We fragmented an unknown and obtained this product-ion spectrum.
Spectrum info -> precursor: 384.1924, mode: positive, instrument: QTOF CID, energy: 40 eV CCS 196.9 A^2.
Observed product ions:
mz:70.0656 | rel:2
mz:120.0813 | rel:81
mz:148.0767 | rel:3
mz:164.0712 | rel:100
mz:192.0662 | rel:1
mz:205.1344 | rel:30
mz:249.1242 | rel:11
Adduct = [M+H]+
Precursor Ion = C21H26N3O4+
Fragments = 249.1242 C13H17N2O3+; 205.1344 C12H17N2O+; 164.0712 C9H10NO2+; 120.0813 C8H10N+
Formula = C21H25N3O4
Rdbe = 11
Smiles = CCN(CC(=O)Nc1ccc2c(c1)OCCO2)CC(=O)N(C)c1ccccc1
